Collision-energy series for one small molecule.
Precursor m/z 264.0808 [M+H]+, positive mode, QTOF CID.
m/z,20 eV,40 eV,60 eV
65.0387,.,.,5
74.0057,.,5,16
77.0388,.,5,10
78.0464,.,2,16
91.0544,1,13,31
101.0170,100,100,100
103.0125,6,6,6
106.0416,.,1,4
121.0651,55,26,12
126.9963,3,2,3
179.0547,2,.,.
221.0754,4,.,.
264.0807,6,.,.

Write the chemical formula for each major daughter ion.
121.0651 C8H9O+; 101.0170 C3H5N2S+; 91.0544 C7H7+; 78.0464 C6H6+
From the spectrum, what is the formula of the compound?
C12H13N3O2S
Structure, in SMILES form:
COc1cccc(CNC(=O)Nc2nccs2)c1
